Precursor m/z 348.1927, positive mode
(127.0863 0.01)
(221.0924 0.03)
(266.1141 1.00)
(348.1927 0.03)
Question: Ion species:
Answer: [M+H]+
Question: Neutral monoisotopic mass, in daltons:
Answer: 347.1845
Question: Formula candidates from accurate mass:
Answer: C11H25N9O2S (+0.7 ppm), C18H25N3O4 (+2.6 ppm), C11H22FN9O3 (+7.1 ppm); 35 CHNOPSFCl formulas within 10 ppm
Question: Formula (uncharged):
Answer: C18H25N3O4
Question: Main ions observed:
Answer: 266.1141 C12H16N3O4+, 221.0924 C11H13N2O3+
Question: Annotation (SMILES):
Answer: C1CCCCC1Oc1cc(C(=O)N2CCC(O)(C(N)=O)CC2)ccn1
Question: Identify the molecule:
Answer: 1-[2-(cyclohexyloxy)pyridine-4-carbonyl]-4-hydroxypiperidine-4-carboxamide
Question: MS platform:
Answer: Bruker timsTOF Pro 2
Question: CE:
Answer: 20 eV
Question: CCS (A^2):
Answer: 187.4
